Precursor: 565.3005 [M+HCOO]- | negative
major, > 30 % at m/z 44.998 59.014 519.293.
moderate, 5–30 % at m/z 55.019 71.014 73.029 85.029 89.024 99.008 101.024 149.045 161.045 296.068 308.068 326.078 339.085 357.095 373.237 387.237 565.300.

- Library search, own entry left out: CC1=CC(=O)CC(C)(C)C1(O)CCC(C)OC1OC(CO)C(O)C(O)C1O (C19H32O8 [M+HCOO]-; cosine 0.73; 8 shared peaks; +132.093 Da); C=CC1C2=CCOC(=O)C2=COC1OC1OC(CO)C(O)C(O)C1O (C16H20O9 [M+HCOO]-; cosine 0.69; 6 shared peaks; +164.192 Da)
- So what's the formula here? C29H44O8
- Precursor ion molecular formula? C30H45O10-
- Main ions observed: 519.293 C29H43O8-; 89.024 C3H5O3-; 71.014 C3H3O2-; 59.014 C2H3O2-; 44.998 CHO2-
- NP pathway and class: Terpenoids / Steroids
- SMILES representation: CC1OC(OC2CCC3(C)C(CCC4C3CCC3(C)C(C5=CC(=O)OC5)CCC43O)C2)C(O)C(O)C1O
- Structure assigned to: Evomonoside
- Which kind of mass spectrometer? Orbitrap ID-X, MSn scans merged into one pseudo-MS2
- Energy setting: stepped or merged NCE 20/30/40/60
